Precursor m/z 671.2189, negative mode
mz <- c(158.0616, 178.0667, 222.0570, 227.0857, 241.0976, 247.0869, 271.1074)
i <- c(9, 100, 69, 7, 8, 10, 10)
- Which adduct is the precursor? [2M-H]-
- what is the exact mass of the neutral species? 336.1121
- Best-fit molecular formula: C16H17FN2O5
- double_bond_equivalents: 9
- Substructure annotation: carboxylic acid, amide, lactam, benzene ring, morpholine, aryl fluoride
- Compound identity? 4-[2-fluoro-5-(2-oxopyrrolidin-1-yl)benzoyl]morpholine-3-carboxylic acid
- Deduced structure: O=C(O)C1COCCN1C(=O)c1cc(N2CCCC2=O)ccc1F
- Instrument: Bruker timsTOF Pro 2
- Which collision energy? 60 eV
- Collision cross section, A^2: 241.2
